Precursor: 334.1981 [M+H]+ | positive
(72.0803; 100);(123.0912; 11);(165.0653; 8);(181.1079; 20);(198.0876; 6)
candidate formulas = C15H31N3OS2 (-0.1 ppm), C12H27ClF3N5 (+0.3 ppm), C15H23N7O2 (-1.5 ppm); 11 CHNOPSFCl formulas within 5 ppm
formula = C15H23N7O2
smiles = Cc1nc(C2CCN(C(=O)Nc3cnn(CCN(C)C)c3)C2)no1
instrument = Orbitrap ID-X
collision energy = NCE 30
